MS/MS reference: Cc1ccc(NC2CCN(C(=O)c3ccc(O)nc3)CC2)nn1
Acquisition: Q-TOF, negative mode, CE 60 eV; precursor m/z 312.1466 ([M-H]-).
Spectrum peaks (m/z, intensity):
203.080 64
175.048 51
161.036 63 C8H5N2O2-
132.058 93 C7H6N3-
119.038 63
108.057 642 C5H6N3-
107.062 57 C6H7N2-
93.022 999
81.034 42 C5H5O-
